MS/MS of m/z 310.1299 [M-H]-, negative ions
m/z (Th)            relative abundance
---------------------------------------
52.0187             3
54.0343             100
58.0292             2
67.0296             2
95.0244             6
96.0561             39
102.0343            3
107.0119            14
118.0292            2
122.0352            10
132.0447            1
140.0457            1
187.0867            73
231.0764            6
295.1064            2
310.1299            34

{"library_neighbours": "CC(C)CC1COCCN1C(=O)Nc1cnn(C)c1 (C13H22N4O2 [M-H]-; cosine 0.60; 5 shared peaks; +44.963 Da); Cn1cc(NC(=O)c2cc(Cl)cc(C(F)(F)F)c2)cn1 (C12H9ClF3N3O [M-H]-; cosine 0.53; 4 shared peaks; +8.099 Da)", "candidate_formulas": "C16H17N5O2 (-3.4 ppm), C10H22ClN5O4 (+3.7 ppm), C14H16F3N5 (+4.5 ppm); 14 CHNOPSFCl formulas within 5 ppm", "formula": "C16H17N5O2", "fragments": "187.0867 C11H11N2O-, 107.0119 C4HN3O-, 96.0561 C4H6N3-", "smiles": "COc1ccc(-c2cc(C(=O)Nc3cnn(C)c3)n(C)n2)cc1", "instrument": "Orbitrap ID-X", "collision_energy": "NCE 30"}
